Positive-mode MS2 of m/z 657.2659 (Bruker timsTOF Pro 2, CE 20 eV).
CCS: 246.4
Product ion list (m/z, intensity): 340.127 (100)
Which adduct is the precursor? [2M+Na]+
What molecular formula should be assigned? C16H19N3O4
Top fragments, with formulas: 340.127 C16H19N3NaO4+
